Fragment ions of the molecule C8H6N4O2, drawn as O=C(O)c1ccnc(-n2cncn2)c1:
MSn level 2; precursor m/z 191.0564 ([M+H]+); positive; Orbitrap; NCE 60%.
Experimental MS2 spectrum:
66.034 100; 67.018 4; 76.018 7; 94.029 7; 104.013 9; 122.023 9; 140.034 84; 164.045 18
